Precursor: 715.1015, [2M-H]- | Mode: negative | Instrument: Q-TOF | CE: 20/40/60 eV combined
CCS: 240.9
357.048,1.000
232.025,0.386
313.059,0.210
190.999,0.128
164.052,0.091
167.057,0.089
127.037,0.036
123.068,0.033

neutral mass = 358.0547
formula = C13H12F2N4O4S
name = 7-[(2,4-difluorophenyl)methanesulfonyl]-5H,6H,7H,8H-[1,2,4]triazolo[4,3-a]pyrazine-6-carboxylic acid
smiles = O=C(O)C1Cn2cnnc2CN1S(=O)(=O)Cc1ccc(F)cc1F
